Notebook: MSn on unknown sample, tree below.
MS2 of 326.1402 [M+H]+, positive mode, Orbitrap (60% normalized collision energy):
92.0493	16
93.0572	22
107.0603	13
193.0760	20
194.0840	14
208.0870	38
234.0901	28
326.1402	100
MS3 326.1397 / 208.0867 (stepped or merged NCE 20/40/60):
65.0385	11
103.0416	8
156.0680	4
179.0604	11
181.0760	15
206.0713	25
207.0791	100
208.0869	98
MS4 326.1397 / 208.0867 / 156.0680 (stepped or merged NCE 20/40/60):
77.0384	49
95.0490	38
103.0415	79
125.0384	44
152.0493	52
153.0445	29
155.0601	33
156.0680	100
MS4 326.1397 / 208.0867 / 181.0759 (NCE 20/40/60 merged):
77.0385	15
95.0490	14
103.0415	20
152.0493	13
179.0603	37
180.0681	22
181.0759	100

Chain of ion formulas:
C20H16N5+, minus C7H6N2 gives C13H10N3+, minus CHN gives C12H9N2+
1. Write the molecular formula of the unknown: C20H15N5
2. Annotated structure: c1cc(Nc2nc3ccccc3[nH]2)cc(-c2nc3ccccc3[nH]2)c1
